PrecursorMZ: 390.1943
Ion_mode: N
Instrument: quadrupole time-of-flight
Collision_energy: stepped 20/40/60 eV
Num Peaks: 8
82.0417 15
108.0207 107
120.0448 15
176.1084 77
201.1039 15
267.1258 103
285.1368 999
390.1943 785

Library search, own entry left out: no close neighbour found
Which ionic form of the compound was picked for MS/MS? [M-H]-
Molecular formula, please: C22H25N5O2
What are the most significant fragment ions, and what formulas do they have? 285.1368 C15H17N4O2-; 267.1258 C15H15N4O-; 108.0207 C4H2N3O-
Anyone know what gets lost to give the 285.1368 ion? C7H7N
Name: 6,6-dimethyl-2-oxo-N-{1-[2-(pyridin-4-yl)ethyl]-1H-pyrazol-3-yl}-1,2,5,6,7,8-hexahydroquinoline-3-carboxamide
Can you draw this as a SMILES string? CC1(C)CCc2[nH]c(=O)c(C(=O)Nc3ccn(CCc4ccncc4)n3)cc2C1
